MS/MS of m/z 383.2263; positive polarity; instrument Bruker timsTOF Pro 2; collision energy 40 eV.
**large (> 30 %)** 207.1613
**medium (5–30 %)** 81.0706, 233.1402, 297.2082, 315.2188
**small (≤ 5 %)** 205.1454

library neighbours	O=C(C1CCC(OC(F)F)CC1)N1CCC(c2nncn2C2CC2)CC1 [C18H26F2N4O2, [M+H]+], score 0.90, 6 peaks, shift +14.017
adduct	[M+H]+
formula	C19H28F2N4O2
fragments	233.1402 C12H17N4O+, 81.0706 C6H9+
smiles	O=C(C1CCC(OC(F)F)CC1)N1CCC(c2nnc3n2CCCC3)CC1
